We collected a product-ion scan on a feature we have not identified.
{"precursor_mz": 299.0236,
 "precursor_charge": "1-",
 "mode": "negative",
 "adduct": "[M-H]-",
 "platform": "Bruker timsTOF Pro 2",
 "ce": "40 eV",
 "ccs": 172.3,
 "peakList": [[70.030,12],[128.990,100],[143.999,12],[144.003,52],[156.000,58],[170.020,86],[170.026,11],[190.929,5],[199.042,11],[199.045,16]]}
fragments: 199.045 C9H9ClFN2-, 156.000 C7H4ClFN-, 144.003 C6H4ClFN-, 128.990 C6H3ClF-, 70.030 C3H4NO-
formula: C12H10ClFN2O4
rdbe: 8
smiles: O=C(O)C(=O)NC1CCN(c2ccc(Cl)c(F)c2)C1=O
